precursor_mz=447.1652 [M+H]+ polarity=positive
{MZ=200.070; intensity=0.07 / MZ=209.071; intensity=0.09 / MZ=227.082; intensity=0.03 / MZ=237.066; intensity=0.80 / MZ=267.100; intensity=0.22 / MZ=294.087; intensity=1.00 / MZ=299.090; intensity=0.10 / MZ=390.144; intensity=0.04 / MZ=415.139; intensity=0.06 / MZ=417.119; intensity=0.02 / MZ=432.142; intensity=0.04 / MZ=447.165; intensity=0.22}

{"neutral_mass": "446.1590", "candidate_formulas": "C14H28FN4O9P (+0.3 ppm), C15H30N2O11S (+2.0 ppm), C14H32Cl2N8S2 (+2.4 ppm), C24H22N4O5 (-2.5 ppm), C20H18F4N8 (-2.5 ppm); 122 CHNOPSFCl formulas within 5 ppm", "formula": "C24H22N4O5", "neutral_losses": "CH3 (a methyl radical) to 432.142, CH4O (methanol) to 415.139", "smiles": "COc1ccc(NC(=O)c2cnc3c(c2)c(=O)n(C)c(=O)n3-c2ccc(C)cc2)c(OC)c1", "instrument": "Orbitrap ID-X", "collision_energy": "NCE 45"}
